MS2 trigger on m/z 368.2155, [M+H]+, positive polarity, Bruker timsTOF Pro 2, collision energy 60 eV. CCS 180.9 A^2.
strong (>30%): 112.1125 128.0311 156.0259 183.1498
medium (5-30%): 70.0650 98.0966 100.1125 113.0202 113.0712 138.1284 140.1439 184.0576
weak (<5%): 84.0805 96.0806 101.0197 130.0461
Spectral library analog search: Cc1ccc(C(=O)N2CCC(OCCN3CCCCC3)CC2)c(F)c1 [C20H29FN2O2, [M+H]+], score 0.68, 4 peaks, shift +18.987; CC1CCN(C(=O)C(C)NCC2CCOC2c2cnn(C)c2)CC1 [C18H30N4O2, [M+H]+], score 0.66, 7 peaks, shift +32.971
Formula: C19H27F2N3O2
What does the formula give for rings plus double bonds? 7
Annotated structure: CCN(C(=O)C(=O)NCCCN1CCC(C)CC1)c1ccc(F)c(F)c1
